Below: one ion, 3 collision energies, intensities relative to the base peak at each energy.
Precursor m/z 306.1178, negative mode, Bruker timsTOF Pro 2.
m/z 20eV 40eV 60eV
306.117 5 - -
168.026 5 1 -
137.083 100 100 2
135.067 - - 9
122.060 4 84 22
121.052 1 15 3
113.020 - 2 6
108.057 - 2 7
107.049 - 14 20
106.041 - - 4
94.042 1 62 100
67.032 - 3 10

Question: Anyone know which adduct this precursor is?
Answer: [M-H]-
Question: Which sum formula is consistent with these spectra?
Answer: C14H15F2N5O
Question: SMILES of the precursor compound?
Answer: CN(C)c1ncncc1NC(=O)NCc1cc(F)ccc1F
